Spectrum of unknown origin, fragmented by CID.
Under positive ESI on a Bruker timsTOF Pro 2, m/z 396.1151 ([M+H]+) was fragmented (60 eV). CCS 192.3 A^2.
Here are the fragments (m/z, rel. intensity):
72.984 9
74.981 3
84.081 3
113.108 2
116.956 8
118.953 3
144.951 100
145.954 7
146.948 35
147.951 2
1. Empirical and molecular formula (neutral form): C18H22ClN3O3S
2. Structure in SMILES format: O=C(c1ccc(Cl)s1)N1CCC(C(=O)N2CCN(C3CC3)C(=O)C2)CC1
